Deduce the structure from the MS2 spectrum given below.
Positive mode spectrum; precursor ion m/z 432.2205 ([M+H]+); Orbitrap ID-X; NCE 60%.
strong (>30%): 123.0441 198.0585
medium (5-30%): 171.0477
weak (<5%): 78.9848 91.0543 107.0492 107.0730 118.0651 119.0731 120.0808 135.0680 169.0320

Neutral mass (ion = [M+H]+): 432.2205 - 1.0073 = 431.2132 Da.
Taking C24H33NO4S from the 49 candidates at 5 ppm (+0.4 ppm error, RDBE 9).
Can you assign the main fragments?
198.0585 C9H12NO2S+, loss of C15H22O2
171.0477 C8H11O2S+, loss of C16H23NO2
123.0441 C7H7O2+, loss of C17H27NO2S
119.0731 C8H9N+, loss of C16H25O4S
Conclusion: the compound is CC(C)(C)Oc1cc(CCC(C)(C)N2Cc3ccc(S(C)(=O)=O)cc3C2)ccc1O, formula C24H33NO4S.
